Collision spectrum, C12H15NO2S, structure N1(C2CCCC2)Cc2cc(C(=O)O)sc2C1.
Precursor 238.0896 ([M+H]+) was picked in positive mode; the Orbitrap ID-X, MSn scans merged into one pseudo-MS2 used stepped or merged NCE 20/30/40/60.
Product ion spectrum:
238.0897:16[C12H16NO2S+] 155.0160:100[C7H7O2S+] 127.0212:15[C6H7OS+] 111.0263:6[C6H7S+] 109.0106:7[C6H5S+] 99.0262:7[C5H7S+] 95.0491:9 85.0106:4[C4H5S+] 84.0806:5[C5H10N+] 78.0463:6[C6H6+] 77.0385:4[C6H5+] 69.0696:5[C5H9+] 67.0541:13[C5H7+] 65.0385:15[C5H5+] 51.0229:3[C4H3+] 44.9793:11
